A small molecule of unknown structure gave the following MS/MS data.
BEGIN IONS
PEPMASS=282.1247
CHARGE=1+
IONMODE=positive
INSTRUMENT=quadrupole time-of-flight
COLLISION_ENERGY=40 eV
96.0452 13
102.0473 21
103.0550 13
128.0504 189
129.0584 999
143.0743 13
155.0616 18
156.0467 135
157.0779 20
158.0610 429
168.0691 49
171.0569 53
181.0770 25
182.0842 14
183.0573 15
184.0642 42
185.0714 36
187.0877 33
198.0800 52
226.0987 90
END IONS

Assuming [M+H]+, subtracting the adduct gives 282.1247 - 1.0073 = 281.1174 Da for the neutral.
Mass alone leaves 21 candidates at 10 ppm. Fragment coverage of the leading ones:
C8H17ClFN7O +2.5 ppm, 88%
C7H17FN7O2P +3.2 ppm, 93%
C16H15N3O2 +3.5 ppm, 92%
C9H12FN9O +9.0 ppm, 90%
Fragment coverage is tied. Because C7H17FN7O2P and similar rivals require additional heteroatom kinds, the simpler C16H15N3O2 is chosen (+3.5 ppm; RDBE 11).
Subformula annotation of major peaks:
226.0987 C13H12N3O+, loss of C3H4O
158.0610 C10H8NO+, loss of C6H8N2O
156.0467 C10H6NO+, loss of C6H10N2O
129.0584 C9H7N+, loss of C7H9N2O2
128.0504 C9H6N+, loss of C7H10N2O2
Likely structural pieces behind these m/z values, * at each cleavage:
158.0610 *C(=O)c1cccc2ncccc12
156.0467 *C(=O)c1cccc2ncccc12
129.0584 *c1cccc2ncccc12
128.0504 *c1cccc2ncccc12
Record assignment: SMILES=Cc1cc(CN(C)C(=O)c2cccc3ncccc23)no1; formula=C16H15N3O2
